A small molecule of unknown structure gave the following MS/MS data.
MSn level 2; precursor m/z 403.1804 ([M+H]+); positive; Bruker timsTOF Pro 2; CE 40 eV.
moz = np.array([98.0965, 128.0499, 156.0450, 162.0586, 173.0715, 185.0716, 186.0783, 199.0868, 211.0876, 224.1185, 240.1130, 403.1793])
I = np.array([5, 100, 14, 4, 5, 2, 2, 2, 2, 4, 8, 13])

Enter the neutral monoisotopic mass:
402.1726
Write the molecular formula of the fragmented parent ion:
C20H27N4O3S+
Can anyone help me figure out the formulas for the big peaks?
240.1130 C14H14N3O+; 156.0450 C10H6NO+; 128.0499 C9H6N+
Which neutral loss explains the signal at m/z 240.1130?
C6H13NO2S
Chemical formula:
C20H26N4O3S
Annotated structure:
O=C(c1ccc2ccccc2n1)N1CCN(S(=O)(=O)N2CCCCCC2)CC1
Compound:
2-[4-(azepane-1-sulfonyl)piperazine-1-carbonyl]quinoline
